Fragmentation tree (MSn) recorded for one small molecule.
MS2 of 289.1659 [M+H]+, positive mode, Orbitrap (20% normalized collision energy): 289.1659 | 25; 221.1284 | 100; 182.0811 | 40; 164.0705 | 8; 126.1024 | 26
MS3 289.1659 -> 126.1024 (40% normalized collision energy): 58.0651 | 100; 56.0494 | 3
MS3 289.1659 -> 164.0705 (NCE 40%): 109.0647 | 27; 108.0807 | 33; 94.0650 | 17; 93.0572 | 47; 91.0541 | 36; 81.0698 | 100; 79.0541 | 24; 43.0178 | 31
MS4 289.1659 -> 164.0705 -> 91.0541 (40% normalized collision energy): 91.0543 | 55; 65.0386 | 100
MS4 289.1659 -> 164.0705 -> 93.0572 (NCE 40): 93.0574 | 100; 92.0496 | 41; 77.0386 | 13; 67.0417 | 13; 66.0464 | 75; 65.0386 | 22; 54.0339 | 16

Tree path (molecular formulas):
C15H21N4O2+ -(C9H9NO2)-> C6H12N3+
C15H21N4O2+ -(C6H11N3)-> C9H10NO2+ -(C3H3O2)-> C6H7N+
{"formula": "C15H20N4O2", "smiles": "CCc1[nH]c(=O)c(C(=O)N(C)CCn2cccn2)cc1C"}
